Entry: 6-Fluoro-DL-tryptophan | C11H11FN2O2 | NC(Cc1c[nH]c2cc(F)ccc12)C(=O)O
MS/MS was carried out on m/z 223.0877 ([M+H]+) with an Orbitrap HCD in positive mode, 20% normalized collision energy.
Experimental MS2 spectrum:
(206.0610,100%) = C11H9FNO2+;
(188.0506,3%) = C11H7FNO+;
(177.0823,10%) = C10H10FN2+;
(164.0506,74%);
(162.0713,9%) = C10H9FN+;
(150.0713,5%) = C9H9FN+;
(136.0557,3%) = C8H7FN+
